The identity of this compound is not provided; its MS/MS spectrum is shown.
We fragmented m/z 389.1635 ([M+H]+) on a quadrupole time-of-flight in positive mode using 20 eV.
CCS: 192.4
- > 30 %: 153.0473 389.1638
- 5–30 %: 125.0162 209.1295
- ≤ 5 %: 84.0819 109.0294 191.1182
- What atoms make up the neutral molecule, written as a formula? C21H25ClN2O3
- Suggested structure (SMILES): Cc1occc1C(=O)NC1CCN(C(=O)C(C)(C)c2ccccc2Cl)CC1
- Proposed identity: N-{1-[2-(2-chlorophenyl)-2-methylpropanoyl]piperidin-4-yl}-2-methylfuran-3-carboxamide
